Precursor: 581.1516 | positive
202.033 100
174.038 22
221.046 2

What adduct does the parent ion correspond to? [2M+H]+
Neutral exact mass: 290.0725
So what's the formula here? C14H14N2O3S
Main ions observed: 202.033 C11H8NOS+, 174.038 C10H8NS+
Translate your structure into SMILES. Cc1nc(-c2cccc(C(=O)NCCC(=O)O)c2)cs1
Instrument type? Bruker timsTOF Pro 2
Collision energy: 60 eV
Collision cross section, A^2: 221.7
